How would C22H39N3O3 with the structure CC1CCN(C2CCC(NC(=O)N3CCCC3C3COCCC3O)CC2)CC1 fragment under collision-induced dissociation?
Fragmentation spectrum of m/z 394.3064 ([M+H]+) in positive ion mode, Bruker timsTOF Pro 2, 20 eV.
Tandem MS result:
{"mz_array": [172.1340, 223.1814, 295.2029, 394.3079],
 "intensity_array": [23.8, 100.0, 19.0, 98.7],
 "label": ["C9H18NO2+", "C13H23N2O+", "C16H27N2O3+", "C22H40N3O3+"]}
